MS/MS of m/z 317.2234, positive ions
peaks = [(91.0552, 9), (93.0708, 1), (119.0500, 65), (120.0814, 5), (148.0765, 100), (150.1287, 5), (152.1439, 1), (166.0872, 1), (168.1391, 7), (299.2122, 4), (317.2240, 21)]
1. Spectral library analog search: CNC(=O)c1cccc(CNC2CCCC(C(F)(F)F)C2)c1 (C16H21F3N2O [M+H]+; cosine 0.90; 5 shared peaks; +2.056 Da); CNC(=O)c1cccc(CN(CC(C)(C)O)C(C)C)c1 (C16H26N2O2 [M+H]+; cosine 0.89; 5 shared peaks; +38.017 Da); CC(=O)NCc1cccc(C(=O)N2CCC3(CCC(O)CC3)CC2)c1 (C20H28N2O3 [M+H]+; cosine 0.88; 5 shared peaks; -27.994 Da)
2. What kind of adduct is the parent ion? [M+H]+
3. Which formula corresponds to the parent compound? C19H28N2O2
4. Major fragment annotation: 168.1391 C10H18NO+; 148.0765 C9H10NO+; 120.0814 C8H10N+; 119.0500 C8H7O+; 91.0552 C7H7+
5. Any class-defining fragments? 91.0552 = benzyl/tropylium
6. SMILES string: CNC(=O)c1cccc(CN2CCC3(CCC(O)CC3)CC2)c1
7. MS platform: Bruker timsTOF Pro 2
8. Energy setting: 40 eV
